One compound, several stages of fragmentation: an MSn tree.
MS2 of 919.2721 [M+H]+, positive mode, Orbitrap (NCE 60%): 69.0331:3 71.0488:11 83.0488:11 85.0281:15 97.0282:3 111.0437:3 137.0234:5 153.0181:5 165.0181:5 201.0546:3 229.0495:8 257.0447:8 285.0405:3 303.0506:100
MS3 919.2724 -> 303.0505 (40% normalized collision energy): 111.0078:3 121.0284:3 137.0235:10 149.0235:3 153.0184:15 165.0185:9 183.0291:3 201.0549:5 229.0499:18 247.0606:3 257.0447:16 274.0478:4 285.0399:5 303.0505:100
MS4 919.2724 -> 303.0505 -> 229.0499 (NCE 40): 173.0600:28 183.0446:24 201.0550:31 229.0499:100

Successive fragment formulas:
C39H51O25+ -(C24H40O18)-> C15H11O7+
What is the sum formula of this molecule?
C39H50O25
Classification:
Flavonoid glycosides
Structure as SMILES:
O1C(CO)C(O)C(O)C(O)C1OC1C(O)C(C)OC(OC2C(Oc3c(-c4ccc(O)c(O)c4)oc4cc(O)cc(O)c4c3=O)OC(COC3OC(C)C(O)C(O)C3O)C(O)C2O)C1O
